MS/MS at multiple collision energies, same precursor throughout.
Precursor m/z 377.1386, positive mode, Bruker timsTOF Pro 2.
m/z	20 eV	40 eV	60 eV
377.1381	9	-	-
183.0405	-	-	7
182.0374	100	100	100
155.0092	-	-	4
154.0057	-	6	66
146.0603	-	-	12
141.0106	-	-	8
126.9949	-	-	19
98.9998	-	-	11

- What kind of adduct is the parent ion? [M+H]+
- Product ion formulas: 182.0374 C9H9ClNO+, 154.0057 C7H5ClNO+, 146.0603 C9H8NO+, 126.9949 C6H4ClO+, 98.9998 C5H4Cl+
- What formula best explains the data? C18H21ClN4O3
- Please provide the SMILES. Cc1nc(C2(NC(=O)CN3CCOc4ccc(Cl)cc43)CCCC2)no1
